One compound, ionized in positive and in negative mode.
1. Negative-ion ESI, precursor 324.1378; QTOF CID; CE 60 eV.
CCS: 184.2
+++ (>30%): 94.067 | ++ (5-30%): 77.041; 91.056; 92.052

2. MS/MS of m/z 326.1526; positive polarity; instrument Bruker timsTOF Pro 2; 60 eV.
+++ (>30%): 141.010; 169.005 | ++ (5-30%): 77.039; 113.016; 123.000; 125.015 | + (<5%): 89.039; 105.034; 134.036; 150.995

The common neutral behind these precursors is 325.1451 from 324.1378 as [M-H]-, 325.1453 from 326.1526 as [M+H]+.
{"formula": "C17H24ClNO3", "fragments": "from the [M-H]- precursor, 94.067 C6H8N-; 92.052 C6H6N-; 91.056 C7H7-; 77.041 C6H5-", "smiles": "CCCOC1CCCN(Cc2cc(C(=O)O)ccc2Cl)CC1"}
